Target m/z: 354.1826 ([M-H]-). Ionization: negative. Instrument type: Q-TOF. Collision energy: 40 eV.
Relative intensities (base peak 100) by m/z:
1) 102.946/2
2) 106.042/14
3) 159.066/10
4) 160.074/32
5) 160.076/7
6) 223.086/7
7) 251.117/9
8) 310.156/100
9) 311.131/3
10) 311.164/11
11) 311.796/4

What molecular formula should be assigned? C20H25N3O3. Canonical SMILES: COc1ccc2c(c1)CCCCN2C(=O)c1n[nH]c2c1CC(C)OC2C.
